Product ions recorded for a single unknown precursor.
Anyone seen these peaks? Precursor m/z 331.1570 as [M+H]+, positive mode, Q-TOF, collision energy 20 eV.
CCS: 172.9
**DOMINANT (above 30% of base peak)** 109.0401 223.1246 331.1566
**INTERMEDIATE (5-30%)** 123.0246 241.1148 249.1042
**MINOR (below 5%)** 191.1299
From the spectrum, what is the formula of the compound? C17H19FN4O2. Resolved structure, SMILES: Cc1[nH]ncc1C(=O)N1CCCN(C(=O)c2ccc(F)cc2)CC1.
